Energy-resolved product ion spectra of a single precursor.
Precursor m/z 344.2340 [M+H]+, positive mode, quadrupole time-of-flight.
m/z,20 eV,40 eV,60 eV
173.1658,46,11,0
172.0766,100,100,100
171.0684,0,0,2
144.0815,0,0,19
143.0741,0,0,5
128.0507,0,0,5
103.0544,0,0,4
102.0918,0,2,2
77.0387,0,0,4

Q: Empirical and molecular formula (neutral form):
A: C20H29N3O2
Q: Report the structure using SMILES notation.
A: CCC1CN(Cc2ccc(O)c3nc(C)ccc23)CCN1CCOC
Q: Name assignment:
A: 5-{[3-ethyl-4-(2-methoxyethyl)piperazin-1-yl]methyl}-2-methylquinolin-8-ol
